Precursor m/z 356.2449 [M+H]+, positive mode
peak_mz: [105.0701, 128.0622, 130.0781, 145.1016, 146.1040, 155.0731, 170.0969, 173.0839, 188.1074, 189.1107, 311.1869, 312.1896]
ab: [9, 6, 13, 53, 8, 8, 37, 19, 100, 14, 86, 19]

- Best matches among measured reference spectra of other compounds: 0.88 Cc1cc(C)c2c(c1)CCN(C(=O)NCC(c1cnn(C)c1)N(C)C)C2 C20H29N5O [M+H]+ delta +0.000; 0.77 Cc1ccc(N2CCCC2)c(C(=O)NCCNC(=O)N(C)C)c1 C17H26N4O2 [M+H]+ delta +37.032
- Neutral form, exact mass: 355.2372
- Candidate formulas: C12H31ClFN9 (+0.4 ppm), C20H29N5O (+1.2 ppm), C14H34ClN5O3 (+7.3 ppm), C13H34N5O4P (+7.8 ppm); 19 CHNOPSFCl formulas within 10 ppm
- Formula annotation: C20H29N5O
- Parent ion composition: C20H30N5O+
- Assign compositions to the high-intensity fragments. 311.1869 C18H23N4O+, 188.1074 C12H14NO+, 145.1016 C11H13+
- Give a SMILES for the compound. C1c2cc(C)cc(C)c2CCN1C(=O)NCC(c1cnn(C)c1)N(C)C
- Instrument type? Bruker timsTOF Pro 2
- CE: 20/40/60 eV combined
- CCS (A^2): 195.8
